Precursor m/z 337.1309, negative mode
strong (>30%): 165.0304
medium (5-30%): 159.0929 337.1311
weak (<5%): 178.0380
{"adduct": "[M-H]-", "formula": "C18H18N4O3", "fragments": "178.0380 C8H6N2O3-, 165.0304 C7H5N2O3-, 159.0929 C10H11N2-", "smiles": "Cc1ccc2c(c1)nc(CCNC(=O)c1ccc([N+](=O)[O-])cc1)n2C", "instrument": "Bruker timsTOF Pro 2", "collision_energy": "20 eV", "ccs": "186.3"}
